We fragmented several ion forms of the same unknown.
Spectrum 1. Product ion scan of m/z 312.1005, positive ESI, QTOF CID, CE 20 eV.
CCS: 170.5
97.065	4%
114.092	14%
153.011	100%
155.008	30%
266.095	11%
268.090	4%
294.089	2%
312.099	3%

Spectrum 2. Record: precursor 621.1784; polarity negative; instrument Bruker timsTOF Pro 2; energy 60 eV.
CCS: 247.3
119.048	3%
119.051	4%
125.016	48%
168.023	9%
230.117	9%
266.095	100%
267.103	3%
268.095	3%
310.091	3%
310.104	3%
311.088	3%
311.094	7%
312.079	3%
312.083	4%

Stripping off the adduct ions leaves 311.0932 from 312.1005 as [M+H]+, 311.0928 from 621.1784 as [2M-H]-.
Composition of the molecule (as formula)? C15H18ClNO4. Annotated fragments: from the [M+H]+ precursor, 266.095 C14H17ClNO2+, 153.011 C8H6ClO+, 114.092 C6H12NO+, 97.065 C6H9O+. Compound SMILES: Cc1cc(C(=O)NC(C(=O)O)C2CCOCC2)ccc1Cl.
